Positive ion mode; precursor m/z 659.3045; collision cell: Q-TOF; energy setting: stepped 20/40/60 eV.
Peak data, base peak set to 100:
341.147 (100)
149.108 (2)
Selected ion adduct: [2M+Na]+
Give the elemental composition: C17H22N2O4
Give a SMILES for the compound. CNC(=O)C1CN(C(=O)C2(c3cccc(OC)c3)CC2)CCO1
